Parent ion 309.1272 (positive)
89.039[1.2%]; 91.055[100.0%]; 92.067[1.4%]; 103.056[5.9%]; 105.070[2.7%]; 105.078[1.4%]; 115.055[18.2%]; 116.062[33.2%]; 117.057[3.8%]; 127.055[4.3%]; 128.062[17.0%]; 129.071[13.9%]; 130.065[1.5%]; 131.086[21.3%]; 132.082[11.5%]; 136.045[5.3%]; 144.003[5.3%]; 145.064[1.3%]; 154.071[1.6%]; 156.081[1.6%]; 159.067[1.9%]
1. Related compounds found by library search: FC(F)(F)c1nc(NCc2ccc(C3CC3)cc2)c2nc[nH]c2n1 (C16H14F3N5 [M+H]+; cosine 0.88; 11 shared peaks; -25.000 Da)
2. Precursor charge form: [M+H]+
3. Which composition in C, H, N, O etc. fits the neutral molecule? C15H20N2O3S
4. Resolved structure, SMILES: O=S1(=O)CCN(C(=O)N2CCc3ccccc3C2C)CC1
5. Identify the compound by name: 4-(1-methyl-1,2,3,4-tetrahydroisoquinoline-2-carbonyl)-1lambda6-thiomorpholine-1,1-dione
6. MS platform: Bruker timsTOF Pro 2
7. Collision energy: 60 eV
8. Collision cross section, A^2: 167.2
